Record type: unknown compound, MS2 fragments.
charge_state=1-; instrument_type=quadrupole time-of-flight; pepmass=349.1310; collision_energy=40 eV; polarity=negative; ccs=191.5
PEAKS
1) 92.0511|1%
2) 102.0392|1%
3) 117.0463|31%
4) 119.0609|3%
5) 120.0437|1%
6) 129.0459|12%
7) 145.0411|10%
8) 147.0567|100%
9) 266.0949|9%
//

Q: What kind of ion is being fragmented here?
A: [M-H]-
Q: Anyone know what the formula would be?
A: C19H18N4O3
Q: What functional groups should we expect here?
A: amide; lactam; urea; benzene ring
Q: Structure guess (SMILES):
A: O=C1CN(C(=O)c2ccc(NC(=O)NC3CC3)cc2)c2ccccc2N1
